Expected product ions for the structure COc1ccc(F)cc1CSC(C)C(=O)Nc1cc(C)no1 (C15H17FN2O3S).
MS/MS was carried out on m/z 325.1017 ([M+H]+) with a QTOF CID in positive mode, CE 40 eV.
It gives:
139.0563 : 100 C8H8FO+; 109.0454 : 93 C7H6F+;
99.0560 : 50 C4H7N2O+; 111.0612 : 14 C7H8F+;
82.0293 : 10; 83.0298 : 5 C5H4F+;
137.0517 : 3; 91.0546 : 3 C7H7+
CCS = 166.2
